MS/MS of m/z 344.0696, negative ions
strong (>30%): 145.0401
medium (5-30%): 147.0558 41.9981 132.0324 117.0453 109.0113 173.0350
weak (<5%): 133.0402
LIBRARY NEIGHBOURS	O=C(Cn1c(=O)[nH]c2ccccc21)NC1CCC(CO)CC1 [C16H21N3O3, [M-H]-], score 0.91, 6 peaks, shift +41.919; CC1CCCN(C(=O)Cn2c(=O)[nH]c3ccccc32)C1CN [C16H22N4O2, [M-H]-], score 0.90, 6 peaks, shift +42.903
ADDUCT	[M-H]-
NEUTRAL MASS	345.0783
FORMULA	C16H15N3O4S
FRAGMENTS	147.0558 C8H7N2O-; 145.0401 C8H5N2O-; 41.9981 CNO-
DIAGNOSTIC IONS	41.9981 = cyanate
SMILES	O=C(O)CC(NC(=O)Cn1c(=O)[nH]c2ccccc21)c1cccs1
INSTRUMENT	Orbitrap ID-X
COLLISION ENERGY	NCE 60%
